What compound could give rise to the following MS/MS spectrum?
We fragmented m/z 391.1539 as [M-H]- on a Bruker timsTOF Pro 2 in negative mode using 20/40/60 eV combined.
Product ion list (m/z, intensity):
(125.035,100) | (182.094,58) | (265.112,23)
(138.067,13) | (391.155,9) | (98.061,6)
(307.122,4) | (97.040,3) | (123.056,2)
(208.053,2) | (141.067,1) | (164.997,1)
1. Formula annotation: C19H25ClN4O3
2. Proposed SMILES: Clc1ccccc1C(NC(=O)N1CC(C)OC(c2nc(C)no2)C1)C(C)C
